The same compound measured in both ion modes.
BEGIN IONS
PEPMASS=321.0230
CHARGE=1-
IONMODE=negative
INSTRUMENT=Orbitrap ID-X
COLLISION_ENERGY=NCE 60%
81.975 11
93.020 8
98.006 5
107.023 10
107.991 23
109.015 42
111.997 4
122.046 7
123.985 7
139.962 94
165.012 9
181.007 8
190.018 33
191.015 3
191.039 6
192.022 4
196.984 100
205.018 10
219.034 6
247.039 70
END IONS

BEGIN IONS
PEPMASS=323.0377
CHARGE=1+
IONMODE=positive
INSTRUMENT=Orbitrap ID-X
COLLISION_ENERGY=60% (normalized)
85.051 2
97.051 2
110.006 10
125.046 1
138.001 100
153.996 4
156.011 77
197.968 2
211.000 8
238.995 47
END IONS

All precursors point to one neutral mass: 322.0303 from 321.0230 as [M-H]-, 322.0304 from 323.0377 as [M+H]+.
Elemental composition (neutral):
C11H10N6O2S2
Assign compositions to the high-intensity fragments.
from the [M-H]- precursor, 196.984 C7H5N2OS2-, 165.012 C7H5N2OS-, 93.020 C3HN4-
Resolved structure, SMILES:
Cn1c(SCC(=O)Nc2ncn[nH]2)nc2ccsc2c1=O
